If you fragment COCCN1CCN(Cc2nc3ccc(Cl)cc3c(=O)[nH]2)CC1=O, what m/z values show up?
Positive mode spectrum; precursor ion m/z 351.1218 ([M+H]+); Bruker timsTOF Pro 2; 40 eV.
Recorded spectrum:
85.076  2, 97.077  3, 98.084  21, 100.076  9, 102.092  17, 111.092  29, 125.071  25, 139.087  7, 143.119  100, 171.114  25, 181.017  3, 193.017  7, 195.032  2, 222.043  3, 234.043  2, 236.059  31, 248.059  3, 250.075  2, 274.061  3
Ion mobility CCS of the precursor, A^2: 183.7
